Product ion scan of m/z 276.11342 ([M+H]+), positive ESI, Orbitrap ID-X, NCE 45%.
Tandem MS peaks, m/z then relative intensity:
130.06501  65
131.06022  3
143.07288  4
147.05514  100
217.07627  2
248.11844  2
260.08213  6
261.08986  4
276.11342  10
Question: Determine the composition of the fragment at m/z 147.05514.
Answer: C8H7N2O+
Question: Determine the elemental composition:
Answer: C17H13N3O
Question: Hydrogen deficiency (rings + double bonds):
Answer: 13
Question: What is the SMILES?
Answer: c12cccnc1C(=Cc1cn(C)c3ccccc13)C(=O)N2
